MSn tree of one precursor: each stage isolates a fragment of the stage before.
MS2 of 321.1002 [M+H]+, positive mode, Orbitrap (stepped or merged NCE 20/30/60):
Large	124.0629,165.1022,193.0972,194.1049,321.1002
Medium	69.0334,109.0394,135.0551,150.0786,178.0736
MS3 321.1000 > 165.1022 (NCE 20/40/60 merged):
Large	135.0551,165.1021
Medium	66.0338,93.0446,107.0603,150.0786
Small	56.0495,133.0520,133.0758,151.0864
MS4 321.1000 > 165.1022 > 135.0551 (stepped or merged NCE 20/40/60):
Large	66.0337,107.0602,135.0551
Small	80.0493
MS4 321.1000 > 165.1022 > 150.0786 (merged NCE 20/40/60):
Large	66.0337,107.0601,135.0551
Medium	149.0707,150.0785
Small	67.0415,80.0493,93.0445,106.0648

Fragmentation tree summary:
C16H18ClN2O3+ -(C7H5ClO2)-> C9H13N2O+ -(C2H6)-> C7H7N2O+
C16H18ClN2O3+ -(C7H5ClO2)-> C9H13N2O+ -(CH3)-> C8H10N2O+
- Anyone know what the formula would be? C16H17ClN2O3
- Which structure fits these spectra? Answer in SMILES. c1(OC)ccc(NC(=O)C(C)(C)Oc2ccc(Cl)cc2)cn1
